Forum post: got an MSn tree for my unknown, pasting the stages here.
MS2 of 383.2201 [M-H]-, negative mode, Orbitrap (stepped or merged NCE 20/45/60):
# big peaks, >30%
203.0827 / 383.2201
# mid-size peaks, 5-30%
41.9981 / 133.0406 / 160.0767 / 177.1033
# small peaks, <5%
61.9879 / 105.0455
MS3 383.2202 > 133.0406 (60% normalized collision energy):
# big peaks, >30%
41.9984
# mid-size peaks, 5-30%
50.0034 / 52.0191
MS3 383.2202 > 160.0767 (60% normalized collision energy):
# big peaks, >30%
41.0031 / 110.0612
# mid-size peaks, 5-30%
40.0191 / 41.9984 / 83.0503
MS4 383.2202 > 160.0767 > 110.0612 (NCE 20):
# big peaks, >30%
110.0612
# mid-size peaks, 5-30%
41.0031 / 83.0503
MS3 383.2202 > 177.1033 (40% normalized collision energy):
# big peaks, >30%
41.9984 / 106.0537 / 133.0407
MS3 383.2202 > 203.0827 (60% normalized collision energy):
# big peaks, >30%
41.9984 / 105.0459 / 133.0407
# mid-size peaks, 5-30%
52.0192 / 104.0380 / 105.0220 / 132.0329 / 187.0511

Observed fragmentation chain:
C20H27N6O2- -(C13H22N4O)-> C7H5N2O-
C20H27N6O2- -(C10H17N5O)-> C10H10NO- -(C4H2)-> C6H8NO-
C20H27N6O2- -(C10H14N4O)-> C10H13N2O-
C20H27N6O2- -(C9H16N4)-> C11H11N2O2-
Predicted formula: C20H28N6O2. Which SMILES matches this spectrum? CC(C)C(=O)Nc1ccc(NC(=O)N2CCN(Cc3nccn3C)CC2)cc1.
